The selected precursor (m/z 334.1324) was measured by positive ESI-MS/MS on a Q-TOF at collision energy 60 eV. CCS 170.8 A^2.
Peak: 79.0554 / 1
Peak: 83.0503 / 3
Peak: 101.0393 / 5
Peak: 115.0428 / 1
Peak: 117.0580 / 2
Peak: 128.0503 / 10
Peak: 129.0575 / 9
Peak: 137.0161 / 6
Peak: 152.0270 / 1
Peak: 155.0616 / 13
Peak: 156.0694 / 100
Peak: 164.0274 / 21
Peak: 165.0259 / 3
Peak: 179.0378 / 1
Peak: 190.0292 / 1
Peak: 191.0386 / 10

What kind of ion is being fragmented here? [M+H]+
Mass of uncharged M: 333.1244
Which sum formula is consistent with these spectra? C17H20ClN3O2
Precursor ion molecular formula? C17H21ClN3O2+
Assign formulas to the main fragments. 191.0386 C10H8ClN2+; 164.0274 C9H7ClN+; 128.0503 C9H6N+; 83.0503 C5H7O+
What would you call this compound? N-{[2-chloro-6-(1H-imidazol-1-yl)phenyl]methyl}-3-(oxolan-3-yl)propanamide
Inferred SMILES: C1(CCC(=O)NCc2c(Cl)cccc2-n2ccnc2)CCOC1
